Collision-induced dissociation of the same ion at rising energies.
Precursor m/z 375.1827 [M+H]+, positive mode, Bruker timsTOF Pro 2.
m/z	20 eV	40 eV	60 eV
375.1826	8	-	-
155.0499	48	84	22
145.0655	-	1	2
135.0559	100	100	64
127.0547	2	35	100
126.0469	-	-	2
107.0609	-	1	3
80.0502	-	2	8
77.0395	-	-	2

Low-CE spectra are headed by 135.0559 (C7H7N2O+); high-CE spectra are headed by 127.0547 (C10H7+).
Fragmentation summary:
155.0499 C11H7O+; 135.0559 C7H7N2O+; 127.0547 C10H7+
Formula:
C22H22N4O2
Structure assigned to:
1-(naphthalene-1-carbonyl)-4-{4H,5H,6H-pyrrolo[1,2-b]pyrazole-3-carbonyl}piperazine
Propose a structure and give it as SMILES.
O=C(c1cnn2c1CCC2)N1CCN(C(=O)c2cccc3ccccc23)CC1
